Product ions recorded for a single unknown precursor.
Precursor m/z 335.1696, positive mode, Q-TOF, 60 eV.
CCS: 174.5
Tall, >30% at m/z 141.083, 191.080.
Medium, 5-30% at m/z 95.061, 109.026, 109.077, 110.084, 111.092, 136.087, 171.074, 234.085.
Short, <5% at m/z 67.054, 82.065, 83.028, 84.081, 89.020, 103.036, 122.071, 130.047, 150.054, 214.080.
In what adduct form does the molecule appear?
[M+H]+
Molecular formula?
C14H21F3N4O2
Give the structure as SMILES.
FC(F)(F)C(NC(=O)NCC1(CO)CC1)c1c(C)nn(C)c1C
